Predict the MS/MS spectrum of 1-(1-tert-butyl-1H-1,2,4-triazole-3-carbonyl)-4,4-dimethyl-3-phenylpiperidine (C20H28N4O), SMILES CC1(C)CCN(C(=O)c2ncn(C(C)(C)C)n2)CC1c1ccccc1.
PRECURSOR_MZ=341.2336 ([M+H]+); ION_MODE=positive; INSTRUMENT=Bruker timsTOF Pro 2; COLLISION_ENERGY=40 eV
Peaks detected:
      mass/charge RelativeIntensity        Annotation
=====================================================
          91.0549              0.78             C7H7+
          95.0862              0.08            C7H11+
          96.0198              0.82          C3H2N3O+
         105.0704              0.22             C8H9+
         113.0466              0.86
         117.0706              0.30             C9H9+
         125.0466              0.90          C4H5N4O+
         131.0864              0.24           C10H11+
         139.0624              0.17          C5H7N4O+
         145.1017              0.04           C11H13+
         216.1391              0.30         C14H18NO+
         285.1718              1.00        C16H21N4O+
CCS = 182.3
